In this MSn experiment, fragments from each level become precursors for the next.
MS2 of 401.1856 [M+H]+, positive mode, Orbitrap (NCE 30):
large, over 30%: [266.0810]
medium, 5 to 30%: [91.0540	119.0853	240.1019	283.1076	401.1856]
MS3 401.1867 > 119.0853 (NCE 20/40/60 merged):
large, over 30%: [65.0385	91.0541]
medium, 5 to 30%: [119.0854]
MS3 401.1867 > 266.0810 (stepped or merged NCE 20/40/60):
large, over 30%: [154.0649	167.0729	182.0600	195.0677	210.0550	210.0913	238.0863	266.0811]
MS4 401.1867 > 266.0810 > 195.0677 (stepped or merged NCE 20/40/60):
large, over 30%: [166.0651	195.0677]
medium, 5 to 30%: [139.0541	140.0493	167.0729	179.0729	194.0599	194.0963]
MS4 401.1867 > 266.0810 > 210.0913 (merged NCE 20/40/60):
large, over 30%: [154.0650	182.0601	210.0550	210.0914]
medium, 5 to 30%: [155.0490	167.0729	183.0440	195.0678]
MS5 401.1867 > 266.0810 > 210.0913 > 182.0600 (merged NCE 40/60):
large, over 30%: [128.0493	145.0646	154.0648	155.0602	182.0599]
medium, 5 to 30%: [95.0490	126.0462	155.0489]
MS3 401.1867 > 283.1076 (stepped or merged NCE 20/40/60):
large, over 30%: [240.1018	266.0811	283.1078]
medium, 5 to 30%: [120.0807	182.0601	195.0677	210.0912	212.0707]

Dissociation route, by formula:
C25H25N2O3+ -(C16H14N2O3)-> C9H11+
C25H25N2O3+ -(C9H13N)-> C16H12NO3+ -(C3H3O2)-> C13H9NO+
C25H25N2O3+ -(C9H13N)-> C16H12NO3+ -(C2O2)-> C14H12NO+ -(C2H4)-> C12H8NO+
C25H25N2O3+ -(C9H10)-> C16H15N2O3+
1. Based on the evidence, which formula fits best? C25H24N2O3
2. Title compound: 10-ETHYL-11-OXO-N-(2-PHENYLPROPYL)-10,11-DIHYDRODIBENZO[B,F][1,4]OXAZEPINE-8-CARBOXAMIDE
3. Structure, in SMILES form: CCN1C(=O)c2ccccc2Oc2ccc(C(=O)NCC(C)c3ccccc3)cc21
